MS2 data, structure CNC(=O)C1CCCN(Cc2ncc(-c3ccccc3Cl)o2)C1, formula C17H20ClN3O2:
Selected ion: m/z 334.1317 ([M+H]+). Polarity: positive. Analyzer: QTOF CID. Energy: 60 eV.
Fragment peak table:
112.0762; 100%
137.0158; 38%
84.0808; 37%
155.1185; 37%
96.0808; 17%
102.0466; 14%
101.0389; 14%
Collision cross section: 179.7
